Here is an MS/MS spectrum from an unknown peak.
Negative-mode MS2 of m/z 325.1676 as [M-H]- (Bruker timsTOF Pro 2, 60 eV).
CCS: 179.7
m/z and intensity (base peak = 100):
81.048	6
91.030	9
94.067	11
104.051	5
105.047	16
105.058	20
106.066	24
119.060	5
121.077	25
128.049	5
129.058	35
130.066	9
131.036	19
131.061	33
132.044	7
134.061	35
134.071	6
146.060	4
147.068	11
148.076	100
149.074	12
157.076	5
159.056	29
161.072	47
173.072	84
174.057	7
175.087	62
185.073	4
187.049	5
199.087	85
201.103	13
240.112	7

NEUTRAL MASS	326.1743
PRECURSOR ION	C18H21N4O2-
FRAGMENTS	199.087 C12H11N2O-, 173.072 C10H9N2O-, 148.076 C9H10NO-
FORMULA	C18H22N4O2
RDBE	10
GROUPS	amide, benzene ring, pyrrolidine, pyrazole
SMILES	n1(C)cc(C2CCN(C(=O)c3ccc(C)c(NC(C)=O)c3)C2)cn1
